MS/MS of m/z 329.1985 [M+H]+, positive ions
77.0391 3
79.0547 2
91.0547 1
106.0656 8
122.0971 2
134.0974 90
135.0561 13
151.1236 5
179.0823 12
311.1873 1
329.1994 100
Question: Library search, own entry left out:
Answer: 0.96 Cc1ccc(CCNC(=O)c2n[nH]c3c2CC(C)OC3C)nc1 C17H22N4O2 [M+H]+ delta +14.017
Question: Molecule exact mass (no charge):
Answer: 328.1899
Question: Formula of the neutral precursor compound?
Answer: C18H24N4O2
Question: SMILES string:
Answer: Cc1cnc(CCNC(=O)c2n[nH]c3c2CC(C)OC3C)c(C)c1
Question: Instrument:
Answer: Bruker timsTOF Pro 2
Question: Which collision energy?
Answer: stepped 20/40/60 eV
